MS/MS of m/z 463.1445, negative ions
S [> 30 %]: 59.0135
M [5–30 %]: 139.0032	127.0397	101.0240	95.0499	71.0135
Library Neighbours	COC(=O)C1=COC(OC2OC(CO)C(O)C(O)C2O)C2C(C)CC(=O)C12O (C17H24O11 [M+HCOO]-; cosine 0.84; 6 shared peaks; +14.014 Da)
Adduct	[M-H]-
Candidate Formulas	C13H29N4O12P (-0.4 ppm), C18H27Cl2FN6O3 (+2.6 ppm), C19H28O13 (-2.6 ppm), C28H16N8 (+4.3 ppm); 145 CHNOPSFCl formulas within 5 ppm
Formula	C19H28O13
Precursor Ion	C19H27O13-
Diagnostic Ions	59.0135 = acetate or sugar cross-ring ion
Class	Terpene glycosides
Np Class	Terpenoids; Monoterpenoids; Secoiridoid monoterpenoids
Name	Diderroside
Smiles	COC(=O)C1=COC(OC2OC(CO)C(O)C(O)C2O)C(C(C)OC(C)=O)C1CC(=O)O
Reported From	Calycophyllum spruceanum
Instrument	Orbitrap ID-X
Collision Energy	NCE 60
